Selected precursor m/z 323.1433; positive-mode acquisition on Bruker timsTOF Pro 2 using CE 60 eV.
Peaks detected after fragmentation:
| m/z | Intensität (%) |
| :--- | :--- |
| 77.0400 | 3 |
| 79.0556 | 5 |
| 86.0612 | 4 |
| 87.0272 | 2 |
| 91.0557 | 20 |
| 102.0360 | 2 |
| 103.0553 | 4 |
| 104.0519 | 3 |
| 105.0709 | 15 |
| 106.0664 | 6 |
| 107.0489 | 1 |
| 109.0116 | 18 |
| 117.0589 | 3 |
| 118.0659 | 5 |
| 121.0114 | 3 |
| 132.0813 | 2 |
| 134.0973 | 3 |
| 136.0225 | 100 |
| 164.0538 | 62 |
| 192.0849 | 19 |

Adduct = [M+H]+
Neutral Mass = 322.1351
Precursor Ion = C16H23N2O3S+
Fragments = 164.0538 C9H10NS+; 136.0225 C7H6NS+; 91.0557 C7H7+
Formula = C16H22N2O3S
Rdbe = 7
Smiles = CCNC(=O)COC(=O)C(c1ccccc1)N1CCSCC1
